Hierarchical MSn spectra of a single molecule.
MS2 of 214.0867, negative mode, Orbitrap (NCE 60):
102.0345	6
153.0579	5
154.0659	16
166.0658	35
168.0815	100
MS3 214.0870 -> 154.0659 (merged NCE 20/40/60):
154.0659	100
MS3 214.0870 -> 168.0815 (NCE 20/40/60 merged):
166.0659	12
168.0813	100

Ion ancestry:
C13H12NO2- -(C2H4O2)-> C11H8N-
C13H12NO2- -(CH2O2)-> C12H10N-
Adduct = [M-H]-
Formula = C13H13NO2
Smiles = CC1(C)CC1(C(=O)O)c1cccc(C#N)c1
